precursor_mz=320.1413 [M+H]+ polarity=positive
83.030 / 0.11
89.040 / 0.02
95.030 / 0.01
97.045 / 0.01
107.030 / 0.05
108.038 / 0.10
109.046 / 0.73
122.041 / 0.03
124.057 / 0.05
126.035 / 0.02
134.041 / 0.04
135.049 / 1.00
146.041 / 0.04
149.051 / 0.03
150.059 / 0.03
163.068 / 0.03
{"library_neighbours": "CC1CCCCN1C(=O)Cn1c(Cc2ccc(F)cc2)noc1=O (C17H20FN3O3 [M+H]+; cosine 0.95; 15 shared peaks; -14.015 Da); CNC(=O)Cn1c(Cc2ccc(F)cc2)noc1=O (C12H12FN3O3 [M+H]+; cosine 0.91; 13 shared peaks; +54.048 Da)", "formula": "C16H18FN3O3", "smiles": "c1cc(Cc2noc(=O)n2CC(=O)NCC2CCC2)ccc1F", "name": "N-(cyclobutylmethyl)-2-{3-[(4-fluorophenyl)methyl]-5-oxo-4,5-dihydro-1,2,4-oxadiazol-4-yl}acetamide", "instrument": "Bruker timsTOF Pro 2", "collision_energy": "60 eV", "ccs": "168.1"}
